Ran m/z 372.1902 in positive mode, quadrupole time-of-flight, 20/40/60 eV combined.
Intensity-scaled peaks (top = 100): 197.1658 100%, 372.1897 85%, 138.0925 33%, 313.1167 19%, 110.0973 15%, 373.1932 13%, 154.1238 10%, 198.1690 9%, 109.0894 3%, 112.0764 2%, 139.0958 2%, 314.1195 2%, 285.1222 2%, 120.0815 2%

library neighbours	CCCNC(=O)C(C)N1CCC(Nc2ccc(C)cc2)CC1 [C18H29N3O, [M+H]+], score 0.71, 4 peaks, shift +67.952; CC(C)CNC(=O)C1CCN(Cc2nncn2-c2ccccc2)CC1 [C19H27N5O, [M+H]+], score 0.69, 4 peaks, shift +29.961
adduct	[M+H]+
formula	C18H24F3N3O2
smiles	CCCNC(=O)C1CCN(C(C)C(=O)Nc2ccc(F)c(F)c2F)CC1
